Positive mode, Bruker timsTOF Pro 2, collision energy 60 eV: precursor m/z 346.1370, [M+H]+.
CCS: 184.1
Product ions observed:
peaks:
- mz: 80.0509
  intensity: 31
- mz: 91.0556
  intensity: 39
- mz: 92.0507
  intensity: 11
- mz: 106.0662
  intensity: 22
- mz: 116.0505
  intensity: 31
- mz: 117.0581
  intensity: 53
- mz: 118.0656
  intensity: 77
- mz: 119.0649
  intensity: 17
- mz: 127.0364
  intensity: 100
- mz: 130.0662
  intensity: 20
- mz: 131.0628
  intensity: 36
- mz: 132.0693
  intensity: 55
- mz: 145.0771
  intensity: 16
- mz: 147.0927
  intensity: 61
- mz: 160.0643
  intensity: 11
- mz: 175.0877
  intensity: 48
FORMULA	C18H17F2N3O2
SMILES	c1(C2C(NC(=O)Cc3ccc(F)cc3F)CC(=O)N2C)cccnc1
